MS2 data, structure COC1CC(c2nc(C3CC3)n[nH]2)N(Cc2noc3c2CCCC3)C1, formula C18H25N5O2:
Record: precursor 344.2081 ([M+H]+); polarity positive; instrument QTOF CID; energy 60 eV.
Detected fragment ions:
| m/z | rel. int. |
|---|---|
| 203.119 | 45 |
| 185.108 | 39 |
| 160.088 | 73 |
| 158.097 | 29 |
| 136.085 | 100 |
| 133.077 | 28 |
| 119.062 | 32 |
| 110.072 | 33 |
| 91.055 | 25 |
| 86.060 | 29 |
| 80.050 | 93 |
| 78.034 | 26 |
Collision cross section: 187.3
